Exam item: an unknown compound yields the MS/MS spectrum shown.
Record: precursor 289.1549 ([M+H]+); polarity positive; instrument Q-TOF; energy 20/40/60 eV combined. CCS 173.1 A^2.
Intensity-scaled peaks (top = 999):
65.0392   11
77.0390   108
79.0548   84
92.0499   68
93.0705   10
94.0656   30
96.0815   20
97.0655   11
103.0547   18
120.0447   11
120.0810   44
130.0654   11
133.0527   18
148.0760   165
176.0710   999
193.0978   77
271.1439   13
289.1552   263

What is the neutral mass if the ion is [M+H]+? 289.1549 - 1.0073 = 288.1476 Da.
20 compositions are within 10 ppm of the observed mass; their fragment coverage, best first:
C16H20N2O3 +0.8 ppm, 100%
C9H20N8OS -1.6 ppm, 99%
C9H17FN8O2 +6.2 ppm, 99%
Formula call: C16H20N2O3 | +0.8 ppm | RDBE 8
Subformula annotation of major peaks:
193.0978 C10H13N2O2+, loss of C6H8O
176.0710 C10H10NO2+, loss of C6H11NO
148.0760 C9H10NO+, loss of C7H11NO2
120.0810 C8H10N+, loss of C8H11NO3
92.0499 C6H6N+, loss of C10H15NO3
79.0548 C6H7+, loss of C10H14N2O3
77.0390 C6H5+, loss of C10H16N2O3; phenyl
Cleavage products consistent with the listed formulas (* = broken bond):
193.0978 *NC(=O)c1cccc(NC(=O)CC)c1
176.0710 *C(=O)c1cccc(NC(=O)CC)c1
148.0760 *c1cccc(NC(=O)CC)c1
92.0499 *Nc1cccc(*)c1
Identified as CCC(=O)Nc1cccc(C(=O)NC2CC3CCC2O3)c1 (molecular formula C16H20N2O3).
